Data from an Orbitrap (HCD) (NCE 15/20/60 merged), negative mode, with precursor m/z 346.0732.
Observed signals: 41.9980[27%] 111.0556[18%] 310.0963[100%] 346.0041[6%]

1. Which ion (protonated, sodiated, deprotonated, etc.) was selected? [M+Cl]-
2. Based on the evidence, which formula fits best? C14H18ClN3O3
3. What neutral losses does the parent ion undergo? ClH (hydrogen chloride) to 310.0963
4. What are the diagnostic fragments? 41.9980 = cyanate
5. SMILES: CCOC(=O)N1CCN(C(=O)Nc2cccc(Cl)c2)CC1
